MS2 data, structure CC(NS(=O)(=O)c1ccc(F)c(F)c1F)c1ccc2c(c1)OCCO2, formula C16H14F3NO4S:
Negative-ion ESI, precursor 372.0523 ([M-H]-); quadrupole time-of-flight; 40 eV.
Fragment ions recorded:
**Major (30-100%)** 127.037 / 131.012
**Moderate (5-30%)** 111.006 / 133.017 / 184.057 / 194.974 / 212.052 / 240.048 / 245.032 / 308.991 / 328.998
**Minor (0-5%)** 63.963 / 113.021 / 135.044 / 176.072 / 176.982 / 238.068 / 262.068
CCS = 174.7
